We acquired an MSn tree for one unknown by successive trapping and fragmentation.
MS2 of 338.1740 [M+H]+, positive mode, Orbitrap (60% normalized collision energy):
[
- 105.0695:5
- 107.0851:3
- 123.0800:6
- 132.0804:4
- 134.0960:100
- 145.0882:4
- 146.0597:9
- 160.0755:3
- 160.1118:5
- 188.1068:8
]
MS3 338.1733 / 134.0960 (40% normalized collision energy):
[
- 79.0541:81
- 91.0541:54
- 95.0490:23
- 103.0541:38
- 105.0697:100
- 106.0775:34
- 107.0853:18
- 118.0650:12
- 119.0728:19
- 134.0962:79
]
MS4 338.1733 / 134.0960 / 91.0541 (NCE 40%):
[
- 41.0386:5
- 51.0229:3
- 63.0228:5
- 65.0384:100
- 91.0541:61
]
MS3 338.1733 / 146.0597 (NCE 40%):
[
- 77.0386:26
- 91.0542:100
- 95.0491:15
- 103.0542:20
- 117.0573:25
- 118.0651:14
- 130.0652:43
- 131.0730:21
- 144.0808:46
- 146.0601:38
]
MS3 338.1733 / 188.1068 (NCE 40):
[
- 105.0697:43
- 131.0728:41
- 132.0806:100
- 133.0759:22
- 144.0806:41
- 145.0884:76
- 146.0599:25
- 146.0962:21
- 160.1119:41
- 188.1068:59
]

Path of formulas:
C21H24NO3+, minus C12H12O3 gives C9H12N+, minus C2H5N gives C7H7+
C21H24NO3+, minus C12H16O2 gives C9H8NO+
C21H24NO3+, minus C9H10O2 gives C12H14NO+
{"formula": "C21H23NO3", "smiles": "Cc1ccc(OC(=O)C2CC(=O)N(c3ccc(C)c(C)c3)C2)cc1C"}
